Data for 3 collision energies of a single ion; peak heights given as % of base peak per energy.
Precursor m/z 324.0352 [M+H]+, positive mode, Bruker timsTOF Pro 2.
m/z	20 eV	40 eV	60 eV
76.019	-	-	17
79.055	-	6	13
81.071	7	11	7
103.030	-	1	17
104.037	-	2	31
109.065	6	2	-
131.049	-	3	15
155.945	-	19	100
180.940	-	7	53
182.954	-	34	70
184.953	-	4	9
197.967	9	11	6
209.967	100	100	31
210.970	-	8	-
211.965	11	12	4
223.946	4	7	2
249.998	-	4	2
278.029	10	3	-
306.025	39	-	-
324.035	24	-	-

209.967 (C7H5BrN3+) rules the low-energy spectrum, and 155.945 (C5H3BrN+) rules the high-energy one.
Q: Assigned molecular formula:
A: C13H14BrN3O2
Q: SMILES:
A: c1(Br)cnc(NCC(CC(=O)O)C2CC2)c(C#N)c1
Q: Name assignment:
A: 4-[(5-bromo-3-cyanopyridin-2-yl)amino]-3-cyclopropylbutanoic acid
